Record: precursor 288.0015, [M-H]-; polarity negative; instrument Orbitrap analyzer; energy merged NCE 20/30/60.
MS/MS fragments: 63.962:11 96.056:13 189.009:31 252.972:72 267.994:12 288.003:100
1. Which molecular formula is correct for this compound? C10H9ClFN3O2S
2. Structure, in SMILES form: Cn1ccc(NS(=O)(=O)c2cccc(Cl)c2F)n1
3. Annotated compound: 3-chloro-2-fluoro-N-(1-methyl-1H-pyrazol-3-yl)benzene-1-sulfonamide
